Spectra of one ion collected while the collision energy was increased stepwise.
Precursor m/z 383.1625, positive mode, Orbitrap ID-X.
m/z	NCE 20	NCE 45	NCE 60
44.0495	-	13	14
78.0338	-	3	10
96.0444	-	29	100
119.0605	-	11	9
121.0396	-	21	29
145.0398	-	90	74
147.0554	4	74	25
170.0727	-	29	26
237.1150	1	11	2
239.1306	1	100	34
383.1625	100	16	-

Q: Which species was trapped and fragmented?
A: [M+H]+
Q: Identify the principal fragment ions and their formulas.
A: 239.1306 C11H16FN4O+; 237.1150 C11H14FN4O+; 170.0727 C7H9FN3O+; 147.0554 C8H7N2O+; 145.0398 C8H5N2O+; 121.0396 C6H5N2O+; 119.0605 C7H7N2+; 44.0495 C2H6N+
Q: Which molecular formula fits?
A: C19H19FN6O2
Q: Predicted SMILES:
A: Cc1nc(N2CC3CN(c4cc(=O)n5ccccc5n4)CC3C2)[nH]c(=O)c1F
